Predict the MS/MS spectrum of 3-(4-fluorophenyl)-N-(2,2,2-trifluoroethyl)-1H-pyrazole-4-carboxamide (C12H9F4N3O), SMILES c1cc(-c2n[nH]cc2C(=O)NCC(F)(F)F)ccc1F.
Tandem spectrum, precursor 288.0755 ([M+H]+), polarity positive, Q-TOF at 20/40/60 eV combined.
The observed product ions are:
189.047 100
288.076 99
162.036 25
163.067 23
122.041 17
134.041 17
95.030 14
109.045 8
136.056 7
107.030 6
146.041 6
106.010 5
133.045 5
116.050 4
150.017 3
167.043 2
